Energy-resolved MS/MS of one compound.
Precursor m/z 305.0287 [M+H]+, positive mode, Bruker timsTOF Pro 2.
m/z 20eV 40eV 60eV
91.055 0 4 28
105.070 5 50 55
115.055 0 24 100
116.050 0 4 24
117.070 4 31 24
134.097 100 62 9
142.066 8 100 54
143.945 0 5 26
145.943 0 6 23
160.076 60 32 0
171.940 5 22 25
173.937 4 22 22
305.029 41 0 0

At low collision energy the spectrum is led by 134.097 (C9H12N+); at high energy, 115.055 (C9H7+) takes over.
Assign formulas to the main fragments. 171.940 C5H3BrNO+, 160.076 C10H10NO+, 143.945 C4H3BrN+, 142.066 C10H8N+, 134.097 C9H12N+, 117.070 C9H9+, 116.050 C8H6N+, 115.055 C9H7+. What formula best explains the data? C14H13BrN2O. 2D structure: O=C(c1cc(Br)c[nH]1)N1CCc2ccccc2C1.
